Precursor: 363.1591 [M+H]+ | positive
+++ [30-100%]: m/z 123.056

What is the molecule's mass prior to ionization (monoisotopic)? 362.1510
Identify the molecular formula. C18H23ClN4O2
Which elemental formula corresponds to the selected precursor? C18H24ClN4O2+
Can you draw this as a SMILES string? Cc1c(C(=O)NCC(c2ccccc2Cl)N2CCOCC2)cnn1C
MS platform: Bruker timsTOF Pro 2
Energy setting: 40 eV
Collision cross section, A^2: 186.0
